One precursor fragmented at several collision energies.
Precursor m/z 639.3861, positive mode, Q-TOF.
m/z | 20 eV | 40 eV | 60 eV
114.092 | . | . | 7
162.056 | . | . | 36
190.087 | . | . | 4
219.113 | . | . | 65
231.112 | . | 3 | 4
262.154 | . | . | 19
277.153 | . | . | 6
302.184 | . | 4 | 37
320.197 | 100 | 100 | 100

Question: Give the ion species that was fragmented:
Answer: [2M+H]+
Question: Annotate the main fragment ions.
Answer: 320.197 C17H26N3O3+; 302.184 C17H24N3O2+; 262.154 C14H20N3O2+; 219.113 C12H15N2O2+; 162.056 C9H8NO2+
Question: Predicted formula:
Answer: C17H25N3O3
Question: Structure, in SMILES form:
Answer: c1ccc(C(=O)NC)cc1C(=O)N1CCCN(C(C)CO)CC1
